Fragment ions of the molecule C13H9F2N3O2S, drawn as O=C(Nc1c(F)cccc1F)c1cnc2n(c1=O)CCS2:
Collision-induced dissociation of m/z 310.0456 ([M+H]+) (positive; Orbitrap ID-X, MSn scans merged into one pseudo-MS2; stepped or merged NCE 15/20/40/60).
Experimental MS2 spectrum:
tall (> 30 %): 86.0058 / 113.0167 [C4H5N2S+] / 181.0066 [C7H5N2O2S+] / 199.0172 [C10H2FN3O+] | medium (5–30 %): 58.9949 [C2H3S+] / 59.9902 / 103.0323 / 131.0272 / 310.0455 [C13H10F2N3O2S+] | short (≤ 5 %): 104.0163
